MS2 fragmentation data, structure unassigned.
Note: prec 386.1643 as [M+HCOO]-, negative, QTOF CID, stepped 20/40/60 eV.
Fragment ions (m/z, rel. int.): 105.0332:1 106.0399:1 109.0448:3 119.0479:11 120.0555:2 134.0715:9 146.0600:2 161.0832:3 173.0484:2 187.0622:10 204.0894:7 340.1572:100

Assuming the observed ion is [M+HCOO]-, M is 386.1643 - 44.9982 = 341.1661 Da.
Accurate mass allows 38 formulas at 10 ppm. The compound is C18H20FN5O (+2.7 ppm, 11 rings plus double bonds).
Going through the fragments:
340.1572 C18H19FN5O-, loss of formic acid from the adduct (CH2O2)
204.0894 C9H10N5O-, loss of C10H11FO2
187.0622 C9H7N4O-, loss of C10H14FNO2
161.0832 C8H9N4-, loss of C11H12FNO3
134.0715 C7H8N3-, loss of C12H13FN2O3
Matched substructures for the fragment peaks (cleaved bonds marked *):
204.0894 *NC(=O)c1cn(C)nc1-c1cnn(C)c1
187.0622 *C(=O)c1cn(C)nc1-c1cnn(C)c1
161.0832 *c1cn(C)nc1-c1cnn(C)c1
The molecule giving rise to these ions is CC(NC(=O)c1cn(C)nc1-c1cnn(C)c1)c1ccc(F)cc1C (C18H20FN5O).
Stereochemistry: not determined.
